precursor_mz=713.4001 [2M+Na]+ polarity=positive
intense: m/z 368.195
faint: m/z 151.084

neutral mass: 345.2052
formula: C19H27N3O3
precursor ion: C38H54N6NaO6+
groups: lactam; methoxy; urea; benzene ring
smiles: C1Cc2cc(OC)ccc2C(CNC(=O)N2CCCNC(=O)C2C)C1
instrument: Bruker timsTOF Pro 2
collision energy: 20/40/60 eV combined
ccs: 258.9
